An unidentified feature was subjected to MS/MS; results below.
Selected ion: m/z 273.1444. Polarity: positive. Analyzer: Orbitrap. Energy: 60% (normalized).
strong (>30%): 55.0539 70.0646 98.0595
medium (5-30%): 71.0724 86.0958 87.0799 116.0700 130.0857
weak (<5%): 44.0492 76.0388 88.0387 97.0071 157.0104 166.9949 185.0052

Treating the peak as [M+H]+ leaves a neutral of 273.1444 - 1.0073 = 272.1371 Da.
Of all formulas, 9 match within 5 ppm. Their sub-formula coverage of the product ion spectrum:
C12H20N2O5 -0.4 ppm, 96%
C10H22F2N2O2S +0.4 ppm, 82%
C13H21FN2OS +4.6 ppm, 78%
Formula C12H20N2O5 matches the most product ion signal (-0.4 ppm, 4 rings plus double bonds).
Fragment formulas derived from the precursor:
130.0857 C6H12NO2+, loss of C6H9NO3
116.0700 C5H10NO2+, loss of C7H11NO3
98.0595 C5H8NO+, loss of C7H13NO4
87.0799 C5H11O+, loss of C7H10N2O4
86.0958 C5H12N+, loss of C7H9NO5
70.0646 C4H8N+, loss of C8H13NO5; pyrrolinium (proline/pyrrolidine immonium)
55.0539 C4H7+, loss of C8H14N2O5
Fragment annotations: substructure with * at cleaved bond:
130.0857 *C(NC(=O)OC)C(C)C
116.0700 *N1CCCC1C(=O)O
87.0799 *C(=O)C(*)C(C)C
55.0539 *C(*)C(C)C
Our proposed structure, COC(=O)NC(C(=O)N1CCCC1C(=O)O)C(C)C, matches the formula C12H20N2O5.
